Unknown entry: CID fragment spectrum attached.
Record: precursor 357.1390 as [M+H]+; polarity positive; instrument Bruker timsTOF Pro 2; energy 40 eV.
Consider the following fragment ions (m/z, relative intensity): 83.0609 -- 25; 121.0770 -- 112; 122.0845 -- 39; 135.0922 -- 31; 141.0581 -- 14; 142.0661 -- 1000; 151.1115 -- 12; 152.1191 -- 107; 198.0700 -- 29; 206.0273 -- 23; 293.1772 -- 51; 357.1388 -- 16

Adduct [M+H]+ -> M = 357.1390 - 1.0073 = 356.1317 Da
Mass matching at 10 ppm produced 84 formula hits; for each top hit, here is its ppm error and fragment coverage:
C15H21FN4O3S -0.3 ppm, 100%
C16H25N2O3PS -1.8 ppm, 100%
C17H25ClN2O2S -2.3 ppm, 100%
C9H22FN8O2PS +2.6 ppm, 100%
C18H20N4O2S +2.9 ppm, 100%
Rather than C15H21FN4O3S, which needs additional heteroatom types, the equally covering C18H20N4O2S is selected (+2.9 ppm, RDBE 11).
Main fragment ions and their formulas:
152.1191 C8H14N3+, loss of C10H7NO2S
142.0661 C10H8N+, loss of C8H13N3O2S
135.0922 C8H11N2+, loss of C10H10N2O2S
122.0845 C7H10N2+, loss of C11H11N2O2S
121.0770 C7H9N2+, loss of C11H12N2O2S
Identified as S(=O)(=O)(Cc1cccc2cccnc12)NCC1CCn2ccnc2C1 (molecular formula C18H20N4O2S).
